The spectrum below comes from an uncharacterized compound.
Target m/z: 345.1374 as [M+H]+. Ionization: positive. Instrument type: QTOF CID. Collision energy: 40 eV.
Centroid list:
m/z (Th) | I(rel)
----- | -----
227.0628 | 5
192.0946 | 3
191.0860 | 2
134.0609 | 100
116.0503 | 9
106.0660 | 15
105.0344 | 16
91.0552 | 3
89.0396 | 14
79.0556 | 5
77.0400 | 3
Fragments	134.0609 C8H8NO+; 116.0503 C8H6N+; 106.0660 C7H8N+; 105.0344 C7H5O+; 89.0396 C7H5+; 79.0556 C6H7+
Diagnostic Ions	105.0344 = benzoyl; 91.0552 = benzyl/tropylium; 77.0400 = phenyl
Formula	C19H21ClN2O2
Rdbe	10
Groups	amide; primary amine; benzene ring; morpholine; aryl chloride
Smiles	CC1COC(c2ccccc2Cl)CN1C(=O)c1ccc(CN)cc1
